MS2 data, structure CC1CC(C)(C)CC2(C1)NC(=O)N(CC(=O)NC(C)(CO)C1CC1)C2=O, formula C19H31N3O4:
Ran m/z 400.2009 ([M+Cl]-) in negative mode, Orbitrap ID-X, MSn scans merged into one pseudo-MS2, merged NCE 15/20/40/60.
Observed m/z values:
41.998 28 CNO-
169.098 4 C8H13N2O2-
171.114 4 C8H15N2O2-
206.118 8 C12H16NO2-
209.129 6 C11H17N2O2-
223.145 5 C12H19N2O2-
321.218 4 C18H29N2O3-
364.224 100 C19H30N3O4-
400.202 6
